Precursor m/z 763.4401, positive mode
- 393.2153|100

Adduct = [2M+Na]+
Formula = C22H30N2O3
Fragments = 393.2153 C22H30N2NaO3+
Instrument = Bruker timsTOF Pro 2
Collision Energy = 40 eV
Ccs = 269.4
